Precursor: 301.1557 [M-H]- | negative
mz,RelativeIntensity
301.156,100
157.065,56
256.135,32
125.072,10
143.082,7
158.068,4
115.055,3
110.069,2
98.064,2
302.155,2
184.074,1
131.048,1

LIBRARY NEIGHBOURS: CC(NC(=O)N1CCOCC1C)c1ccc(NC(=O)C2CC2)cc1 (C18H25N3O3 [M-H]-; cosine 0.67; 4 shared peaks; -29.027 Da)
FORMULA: C17H22N2O3
FRAGMENTS: 256.135 C16H18NO2-, 157.065 C11H9O-, 143.082 C6H11N2O2-, 125.072 C6H9N2O-, 115.055 C9H7-
SMILES: OC1(C(N)=O)CCCN(C(=O)C2(c3ccccc3C)CC2)C1
INSTRUMENT: Bruker timsTOF Pro 2
COLLISION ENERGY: 20/40/60 eV combined
CCS: 172.5
